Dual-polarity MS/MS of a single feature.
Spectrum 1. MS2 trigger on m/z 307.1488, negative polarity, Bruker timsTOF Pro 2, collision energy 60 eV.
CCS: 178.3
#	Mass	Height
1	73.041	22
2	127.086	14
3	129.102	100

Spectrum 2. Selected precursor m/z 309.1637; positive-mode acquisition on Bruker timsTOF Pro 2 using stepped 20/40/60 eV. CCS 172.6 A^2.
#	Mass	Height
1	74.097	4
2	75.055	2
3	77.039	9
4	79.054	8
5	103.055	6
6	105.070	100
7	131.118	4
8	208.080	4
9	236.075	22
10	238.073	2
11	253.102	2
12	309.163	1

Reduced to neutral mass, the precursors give 308.1561 from 307.1488 as [M-H]-; 308.1564 from 309.1637 as [M+H]+.
Proposed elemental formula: C16H24N2O2S
Q: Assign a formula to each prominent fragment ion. from the [M+H]+ precursor, 236.075 C12H14NO2S+, 105.070 C8H9+, 103.055 C8H7+, 79.054 C6H7+, 77.039 C6H5+
Report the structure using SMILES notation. C(=O)(CSCc1cccc(C)c1)NCC(=O)NC(C)(C)C
Compound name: N-tert-butyl-2-(2-{[(3-methylphenyl)methyl]sulfanyl}acetamido)acetamide
